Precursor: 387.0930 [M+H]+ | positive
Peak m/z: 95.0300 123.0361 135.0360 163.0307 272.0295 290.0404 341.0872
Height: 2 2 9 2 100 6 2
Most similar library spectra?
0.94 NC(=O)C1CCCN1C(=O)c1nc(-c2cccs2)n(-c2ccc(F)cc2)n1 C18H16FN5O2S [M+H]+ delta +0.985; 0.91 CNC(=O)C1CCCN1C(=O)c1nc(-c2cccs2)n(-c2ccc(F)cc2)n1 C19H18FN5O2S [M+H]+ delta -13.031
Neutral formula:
C18H15FN4O3S
Assign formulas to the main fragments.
272.0295 C13H7FN3OS+
Enter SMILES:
c1cc(F)ccc1-n1nc(C(=O)N2CCCC2C(=O)O)nc1-c1cccs1
Instrument:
Bruker timsTOF Pro 2
Energy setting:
40 eV
Collision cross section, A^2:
187.1
